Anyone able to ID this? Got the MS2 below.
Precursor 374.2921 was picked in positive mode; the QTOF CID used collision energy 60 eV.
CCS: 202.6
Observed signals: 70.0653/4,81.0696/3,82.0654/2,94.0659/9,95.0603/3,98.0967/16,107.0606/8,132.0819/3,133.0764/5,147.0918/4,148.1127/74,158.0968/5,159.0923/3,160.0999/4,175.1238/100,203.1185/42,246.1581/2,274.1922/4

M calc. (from [M+H]+): 374.2921 - 1.0073 = 373.2848 Da
My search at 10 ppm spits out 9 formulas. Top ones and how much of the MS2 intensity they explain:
C18H36FN5O2 -1.3 ppm, 15%
C21H35N5O +1.8 ppm, 98%
C19H40N3O2P -2.7 ppm, 15%
C18H39N5OS -7.3 ppm, 13%
Record: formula C21H35N5O; mass accuracy +1.8 ppm; RDBE 7; chosen by fragment support.
Assigned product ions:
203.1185 C12H15N2O+, loss of C9H21N3
175.1238 C11H15N2+, loss of C10H21N3O
158.0968 C11H12N+, loss of C10H24N4O
133.0764 C8H9N2+, loss of C13H27N3O
107.0606 C6H7N2+, loss of C15H29N3O
98.0967 C6H12N+, loss of C15H24N4O
94.0659 C6H8N+, loss of C15H28N4O
Cleaved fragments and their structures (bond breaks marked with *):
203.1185 *C(=O)c1ccnc(N2CCCC(C)C2)c1
175.1238 *c1ccnc(N2CCCC(C)C2)c1
98.0967 *N1CCCC(C)C1
Annotated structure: N-[4-(4-methylpiperazin-1-yl)butan-2-yl]-2-(3-methylpiperidin-1-yl)pyridine-4-carboxamide (C21H35N5O), C1CCN(c2cc(C(=O)NC(C)CCN3CCN(C)CC3)ccn2)CC1C
